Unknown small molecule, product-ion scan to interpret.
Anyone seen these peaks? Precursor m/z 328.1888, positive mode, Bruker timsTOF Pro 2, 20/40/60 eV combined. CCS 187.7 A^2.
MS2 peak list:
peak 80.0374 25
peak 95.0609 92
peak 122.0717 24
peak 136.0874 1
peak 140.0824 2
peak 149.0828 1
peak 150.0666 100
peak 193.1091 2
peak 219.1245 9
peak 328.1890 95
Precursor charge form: [M+H]+
Formula: C16H21N7O
Report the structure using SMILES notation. Cc1nccc(N2CCN(C(=O)c3cnc(N(C)C)cn3)CC2)n1
